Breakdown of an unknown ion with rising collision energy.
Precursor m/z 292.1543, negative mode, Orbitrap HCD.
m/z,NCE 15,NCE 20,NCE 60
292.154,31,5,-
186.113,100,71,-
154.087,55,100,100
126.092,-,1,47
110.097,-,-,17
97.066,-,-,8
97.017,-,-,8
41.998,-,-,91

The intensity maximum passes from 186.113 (C9H16NO3-) at low energy to 154.087 (C8H12NO2-) at high energy.
Adduct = [M-H]-
Fragments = 186.113 C9H16NO3-; 154.087 C8H12NO2-; 126.092 C7H12NO-; 110.097 C7H12N-; 41.998 CNO-
Formula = C16H23NO4
Smiles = CCCCCC(=O)NC(Cc1ccc(O)cc1)C(=O)OC
Name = Defensamide
